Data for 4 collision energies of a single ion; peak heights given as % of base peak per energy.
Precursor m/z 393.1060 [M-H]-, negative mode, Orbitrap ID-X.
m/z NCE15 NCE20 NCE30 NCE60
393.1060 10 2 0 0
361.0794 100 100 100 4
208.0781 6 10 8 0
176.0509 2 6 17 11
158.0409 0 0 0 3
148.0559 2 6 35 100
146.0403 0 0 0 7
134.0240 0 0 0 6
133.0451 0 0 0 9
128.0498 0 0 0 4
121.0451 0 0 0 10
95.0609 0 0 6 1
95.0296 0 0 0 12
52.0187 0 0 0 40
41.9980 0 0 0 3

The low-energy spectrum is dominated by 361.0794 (C18H12F3N2O3-), the high-energy spectrum by 148.0559 (C9H7FN-).
Which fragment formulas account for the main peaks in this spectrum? 361.0794 C18H12F3N2O3-, 148.0559 C9H7FN-, 95.0296 C6H4F-, 52.0187 C3H2N-
What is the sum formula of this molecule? C19H17F3N2O4
Top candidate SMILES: COC(=O)N1CCc2ccc(F)cc2C1C(=O)Nc1cccc(OC(F)F)c1
